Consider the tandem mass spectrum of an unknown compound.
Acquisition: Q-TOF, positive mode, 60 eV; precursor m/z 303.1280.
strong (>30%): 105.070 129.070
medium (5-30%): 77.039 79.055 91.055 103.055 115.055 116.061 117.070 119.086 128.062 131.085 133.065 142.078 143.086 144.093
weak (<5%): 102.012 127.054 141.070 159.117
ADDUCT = [M+H]+
NEUTRAL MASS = 302.1201
FRAGMENTS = 129.070 C10H9+, 119.086 C9H11+, 105.070 C8H9+, 103.055 C8H7+, 77.039 C6H5+
DIAGNOSTIC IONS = 91.055 = benzyl/tropylium; 77.039 = phenyl
FORMULA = C15H18N4OS
GROUPS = urea, benzene ring, pyrrolidine
SMILES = Cc1ccc(C)c(C2CCCN2C(=O)Nc2cnns2)c1
